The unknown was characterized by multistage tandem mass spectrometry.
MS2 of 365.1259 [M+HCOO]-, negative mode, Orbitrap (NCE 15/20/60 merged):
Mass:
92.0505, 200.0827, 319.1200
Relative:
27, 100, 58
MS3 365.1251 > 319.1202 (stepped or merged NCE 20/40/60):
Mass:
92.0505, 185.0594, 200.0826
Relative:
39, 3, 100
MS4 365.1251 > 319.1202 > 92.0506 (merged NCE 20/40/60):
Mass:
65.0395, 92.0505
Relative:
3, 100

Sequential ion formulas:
C19H17N4O4- -(CH2O2)-> C18H15N4O2- -(C12H9N3O2)-> C6H6N-
Formula: C18H16N4O2
Smiles: Cn1nc(-c2cccc(NC(=O)Nc3ccccc3)c2)ccc1=O
